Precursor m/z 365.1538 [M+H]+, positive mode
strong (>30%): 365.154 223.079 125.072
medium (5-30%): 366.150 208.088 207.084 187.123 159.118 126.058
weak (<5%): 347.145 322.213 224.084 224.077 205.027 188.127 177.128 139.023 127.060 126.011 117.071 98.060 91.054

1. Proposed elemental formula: C18H24N2O4S
2. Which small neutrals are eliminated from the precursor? H2O (water) to 347.145
3. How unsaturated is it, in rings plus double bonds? 8
4. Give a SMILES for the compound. O=C1CCC(=O)N1CCNS(=O)(=O)c1ccc(C2CCCCC2)cc1
5. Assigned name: 4-cyclohexyl-N-[2-(2,5-dioxopyrrolidin-1-yl)ethyl]benzene-1-sulfonamide
6. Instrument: Bruker timsTOF Pro 2
7. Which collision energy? 20 eV
8. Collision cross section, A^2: 201.5
